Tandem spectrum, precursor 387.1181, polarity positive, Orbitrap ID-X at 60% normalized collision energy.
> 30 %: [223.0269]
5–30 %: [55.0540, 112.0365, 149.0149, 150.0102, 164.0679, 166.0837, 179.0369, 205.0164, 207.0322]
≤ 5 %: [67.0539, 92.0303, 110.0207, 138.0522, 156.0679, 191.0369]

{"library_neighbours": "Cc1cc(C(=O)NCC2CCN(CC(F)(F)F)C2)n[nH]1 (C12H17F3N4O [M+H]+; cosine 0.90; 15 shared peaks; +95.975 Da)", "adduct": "[M+H]+", "formula": "C17H18ClF3N4O", "precursor_ion": "C17H19ClF3N4O+", "smiles": "O=C(NCC1CCN(CC(F)(F)F)C1)c1cc(-c2ccccc2Cl)n[nH]1"}
